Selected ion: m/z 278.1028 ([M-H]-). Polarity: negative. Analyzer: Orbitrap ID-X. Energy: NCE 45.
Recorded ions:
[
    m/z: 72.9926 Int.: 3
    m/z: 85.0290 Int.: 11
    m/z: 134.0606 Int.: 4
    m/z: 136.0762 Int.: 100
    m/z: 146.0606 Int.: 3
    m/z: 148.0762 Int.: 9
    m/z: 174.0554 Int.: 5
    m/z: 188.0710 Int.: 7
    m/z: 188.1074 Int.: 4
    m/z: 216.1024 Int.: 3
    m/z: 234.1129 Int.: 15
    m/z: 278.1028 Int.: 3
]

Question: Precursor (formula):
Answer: C14H16NO5-
Question: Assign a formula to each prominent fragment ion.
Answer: 234.1129 C13H16NO3-; 136.0762 C8H10NO-; 85.0290 C4H5O2-
Question: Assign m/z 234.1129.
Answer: C13H16NO3-
Question: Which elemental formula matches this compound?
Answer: C14H17NO5
Question: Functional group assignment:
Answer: carboxylic acid; amide; phenol; benzene ring
Question: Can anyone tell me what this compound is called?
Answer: rac-(2R,5S)-5-[(3-hydroxy-2,4-dimethylphenyl)carbamoyl]oxolane-2-carboxylic acid
Question: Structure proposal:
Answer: Cc1ccc(NC(=O)C2CCC(C(=O)O)O2)c(C)c1O
